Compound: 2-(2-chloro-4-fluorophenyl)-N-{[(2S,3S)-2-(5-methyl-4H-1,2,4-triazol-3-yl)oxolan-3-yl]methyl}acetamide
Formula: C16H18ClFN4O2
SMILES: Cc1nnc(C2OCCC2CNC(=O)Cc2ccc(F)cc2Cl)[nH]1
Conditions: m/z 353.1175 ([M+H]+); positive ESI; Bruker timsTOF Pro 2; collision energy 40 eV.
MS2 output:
[78.035 0.03]
[83.050 0.04]
[95.061 0.05]
[96.056 0.05]
[110.036 0.04]
[110.072 0.02]
[124.088 0.10]
[134.072 0.03]
[135.079 0.02]
[136.088 1.00]
[138.103 0.17]
[143.006 0.32]
[148.088 0.21]
[154.098 0.37]
[165.114 0.03]
[166.098 0.58]
[183.125 0.02]
